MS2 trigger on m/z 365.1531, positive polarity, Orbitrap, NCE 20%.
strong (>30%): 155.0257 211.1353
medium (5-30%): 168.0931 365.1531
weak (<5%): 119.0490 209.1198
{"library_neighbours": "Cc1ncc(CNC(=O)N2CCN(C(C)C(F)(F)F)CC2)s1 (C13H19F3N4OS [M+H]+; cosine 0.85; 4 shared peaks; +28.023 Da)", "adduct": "[M+H]+", "candidate_formulas": "C18H24N2O4S (+0.4 ppm), C18H22ClFN4O (-2.2 ppm), C16H29O5PS (-4.1 ppm); 47 CHNOPSFCl formulas within 5 ppm", "formula": "C18H22ClFN4O", "rdbe": "9", "smiles": "CCc1ncnc(N2CCN(C(CO)c3ccc(Cl)cc3)CC2)c1F"}
